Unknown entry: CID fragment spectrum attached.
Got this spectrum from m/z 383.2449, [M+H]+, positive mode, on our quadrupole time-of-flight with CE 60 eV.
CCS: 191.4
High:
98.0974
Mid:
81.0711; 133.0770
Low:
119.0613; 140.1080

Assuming [M+H]+, what neutral mass results? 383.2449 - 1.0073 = 382.2376 Da.
formula_candidates=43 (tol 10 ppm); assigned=C22H30N4O2; error=+2.0 ppm; rdbe=10
Fragment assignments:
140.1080 C8H14NO+, loss of C14H17N3O
133.0770 C8H9N2+, loss of C14H22N2O2
119.0613 C7H7N2+, loss of C15H24N2O2
98.0974 C6H12N+, loss of C16H19N3O2
81.0711 C6H9+, loss of C16H22N4O2
ID: CC(=O)NC1(C(=O)N2CCCC(Cn3cnc4ccccc43)C2)CCCCC1  FORMULA: C22H30N4O2
